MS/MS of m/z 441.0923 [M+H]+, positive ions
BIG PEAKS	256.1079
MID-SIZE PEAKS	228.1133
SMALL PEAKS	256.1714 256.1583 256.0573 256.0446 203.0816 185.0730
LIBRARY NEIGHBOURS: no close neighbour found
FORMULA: C21H21BrN4O2
FRAGMENTS: 256.1079 C14H14N3O2+, 228.1133 C13H14N3O+, 203.0816 C11H11N2O2+
RDBE: 13
SMILES: Cc1cc(Br)ccc1NC(=O)CN(C)C(=O)c1cc(Cc2ccccc2)[nH]n1
INSTRUMENT: Orbitrap ID-X
COLLISION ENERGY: NCE 15%
